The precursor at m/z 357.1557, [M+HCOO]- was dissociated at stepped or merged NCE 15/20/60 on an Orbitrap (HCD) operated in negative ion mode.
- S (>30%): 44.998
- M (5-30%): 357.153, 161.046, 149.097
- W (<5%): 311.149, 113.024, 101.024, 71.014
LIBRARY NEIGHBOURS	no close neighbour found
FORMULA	C16H24O6
RDBE	5
CLASS	Terpene glycosides
NP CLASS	Terpenoids / Monoterpenoids
SMILES	Cc1ccc(C(C)C)c(OC2OC(CO)C(O)C(O)C2O)c1
NAME	Thymol beta-D-glucopyranoside
